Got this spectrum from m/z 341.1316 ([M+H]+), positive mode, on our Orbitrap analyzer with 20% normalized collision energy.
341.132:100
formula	C19H20N2O2S
rdbe	11
